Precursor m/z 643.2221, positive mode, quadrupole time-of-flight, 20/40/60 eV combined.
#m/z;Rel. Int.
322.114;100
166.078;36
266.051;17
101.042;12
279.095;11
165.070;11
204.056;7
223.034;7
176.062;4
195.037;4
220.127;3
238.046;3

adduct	[2M+H]+
neutral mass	321.1060
formula	C14H16FN5OS
fragments	322.114 C14H17FN5OS+, 266.051 C10H9FN5OS+, 101.042 C5H9S+
smiles	C=C(C)CSCC(=O)Nc1cc(-n2nnnc2C)ccc1F
